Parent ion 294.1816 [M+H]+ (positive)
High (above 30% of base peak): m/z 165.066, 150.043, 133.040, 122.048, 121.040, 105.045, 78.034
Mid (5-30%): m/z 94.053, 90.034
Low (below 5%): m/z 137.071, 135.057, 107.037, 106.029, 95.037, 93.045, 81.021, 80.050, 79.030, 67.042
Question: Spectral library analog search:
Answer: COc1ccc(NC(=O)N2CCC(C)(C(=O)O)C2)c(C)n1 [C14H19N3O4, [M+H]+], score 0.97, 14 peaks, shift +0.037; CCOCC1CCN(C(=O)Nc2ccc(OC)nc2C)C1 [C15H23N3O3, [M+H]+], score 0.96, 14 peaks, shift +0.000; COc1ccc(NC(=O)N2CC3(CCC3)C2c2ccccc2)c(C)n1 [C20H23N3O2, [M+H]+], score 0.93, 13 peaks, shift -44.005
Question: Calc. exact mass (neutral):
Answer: 293.1739
Question: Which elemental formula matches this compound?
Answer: C15H23N3O3
Question: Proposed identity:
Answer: N-(6-methoxy-2-methylpyridin-3-yl)-2,2,6-trimethylmorpholine-4-carboxamide
Question: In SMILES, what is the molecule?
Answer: COc1ccc(NC(=O)N2CC(C)OC(C)(C)C2)c(C)n1
Question: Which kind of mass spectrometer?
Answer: Bruker timsTOF Pro 2
Question: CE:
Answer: 60 eV
Question: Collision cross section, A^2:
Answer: 175.1
